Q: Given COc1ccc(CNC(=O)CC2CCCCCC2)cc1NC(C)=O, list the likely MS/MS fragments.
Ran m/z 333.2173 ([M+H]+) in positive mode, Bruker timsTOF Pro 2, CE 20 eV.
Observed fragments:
DOMINANT [> 30 %]: 178.0868
INTERMEDIATE [5–30 %]: 124.0760, 166.0866
MINOR [≤ 5 %]: 136.0762, 333.2170
Ion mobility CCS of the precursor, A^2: 182.2
